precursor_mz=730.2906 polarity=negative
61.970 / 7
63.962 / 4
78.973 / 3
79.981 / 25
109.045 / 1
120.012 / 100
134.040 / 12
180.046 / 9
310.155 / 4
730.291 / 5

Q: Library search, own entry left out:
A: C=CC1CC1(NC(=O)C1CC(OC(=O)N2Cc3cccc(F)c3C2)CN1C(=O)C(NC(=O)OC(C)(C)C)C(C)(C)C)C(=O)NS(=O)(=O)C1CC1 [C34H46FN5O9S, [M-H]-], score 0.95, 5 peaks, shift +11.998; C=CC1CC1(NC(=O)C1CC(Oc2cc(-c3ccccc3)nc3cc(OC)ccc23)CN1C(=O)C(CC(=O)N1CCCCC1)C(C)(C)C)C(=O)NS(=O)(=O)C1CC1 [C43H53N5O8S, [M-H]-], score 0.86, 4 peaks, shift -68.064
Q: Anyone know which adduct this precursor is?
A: [M-H]-
Q: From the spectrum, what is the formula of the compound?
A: C35H46FN5O9S
Q: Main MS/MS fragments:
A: 79.981 H2NO2S-, 63.962 O2S-, 61.970 NOS-
Q: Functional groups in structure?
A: amide, lactam, sulfonamide, carbamate, benzene ring, pyrrolidine, aryl fluoride
Q: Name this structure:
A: Danoprevir
Q: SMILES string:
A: CC(C)(C)OC(=O)NC1CCCCCC=CC2CC2(C(=O)NS(=O)(=O)C2CC2)NC(=O)C2CC(OC(=O)N3Cc4cccc(F)c4C3)CN2C1=O
Q: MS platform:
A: Orbitrap ID-X
Q: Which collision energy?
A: merged NCE 20/30/60
